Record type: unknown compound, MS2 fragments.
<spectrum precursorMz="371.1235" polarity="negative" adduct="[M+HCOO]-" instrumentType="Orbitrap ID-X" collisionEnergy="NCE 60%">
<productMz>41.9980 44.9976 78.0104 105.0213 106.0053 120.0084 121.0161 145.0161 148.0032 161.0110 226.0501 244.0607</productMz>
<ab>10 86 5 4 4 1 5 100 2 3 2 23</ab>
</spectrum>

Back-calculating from [M+HCOO]-, 371.1235 - 44.9982 yields a neutral mass of 326.1253 Da.
Considering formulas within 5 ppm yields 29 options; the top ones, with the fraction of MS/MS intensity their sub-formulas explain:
C11H15FN8O3 +0.6 ppm, 100%
C9H17F3N8S +1.2 ppm, 100%
C14H14N8O2 +4.1 ppm, 100%
C18H18N2O4 -4.2 ppm, 100%
Same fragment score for C18H18N2O4 and C14H14N8O2; reported formula C18H18N2O4 (error -4.2 ppm, RDBE 11).
Interpreting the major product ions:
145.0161 C8H3NO2-, loss of C11H16NO4
121.0161 C6H3NO2-, loss of C13H16NO4
106.0053 C6H2O2-, loss of C13H17N2O4
105.0213 C6H3NO-, loss of C13H16NO5
78.0104 C5H2O-, loss of C14H17N2O5
41.9980 CNO-, loss of C18H19NO5; cyanate
Cleavage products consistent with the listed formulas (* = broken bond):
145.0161 *c1ccc2c(c1)C(=O)N(*)C2=O
Solution: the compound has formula C18H18N2O4 and SMILES CC(C)CNC(=O)c1ccc2c(c1)C(=O)N(Cc1ccco1)C2=O.
